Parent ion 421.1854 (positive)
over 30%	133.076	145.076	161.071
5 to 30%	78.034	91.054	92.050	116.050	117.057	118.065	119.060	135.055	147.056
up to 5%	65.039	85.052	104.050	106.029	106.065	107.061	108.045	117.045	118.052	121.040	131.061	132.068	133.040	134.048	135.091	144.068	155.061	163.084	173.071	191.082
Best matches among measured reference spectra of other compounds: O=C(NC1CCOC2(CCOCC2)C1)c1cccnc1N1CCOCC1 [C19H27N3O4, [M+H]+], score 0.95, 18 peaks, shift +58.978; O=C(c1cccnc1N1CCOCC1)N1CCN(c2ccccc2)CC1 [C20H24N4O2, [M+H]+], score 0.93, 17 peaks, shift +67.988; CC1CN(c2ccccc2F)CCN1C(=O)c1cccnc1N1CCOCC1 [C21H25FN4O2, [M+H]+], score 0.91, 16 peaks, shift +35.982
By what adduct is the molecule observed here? [M+H]+
Elemental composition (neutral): C21H23F3N4O2
Peak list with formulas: 161.071 C9H9N2O+, 145.076 C9H9N2+, 133.076 C8H9N2+, 116.050 C8H6N+, 92.050 C6H6N+
Putative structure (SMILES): O=C(c1cccnc1N1CCOCC1)N1CCN(c2cccc(C(F)(F)F)c2)CC1
Identify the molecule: 4-(3-{4-[3-(trifluoromethyl)phenyl]piperazine-1-carbonyl}pyridin-2-yl)morpholine
Instrument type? Bruker timsTOF Pro 2
Which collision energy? 60 eV
CCS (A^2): 201.2
